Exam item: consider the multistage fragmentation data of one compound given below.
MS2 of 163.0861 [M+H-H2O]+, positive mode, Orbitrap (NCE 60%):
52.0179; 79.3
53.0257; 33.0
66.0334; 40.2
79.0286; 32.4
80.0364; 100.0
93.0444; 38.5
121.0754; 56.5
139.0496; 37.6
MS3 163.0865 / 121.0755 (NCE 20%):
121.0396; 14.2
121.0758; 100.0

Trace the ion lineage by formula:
C9H11N2O+, minus C2H2O gives C7H9N2+
formula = C9H12N2O2
smiles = CC1CCCc2nc(C(=O)O)cn21
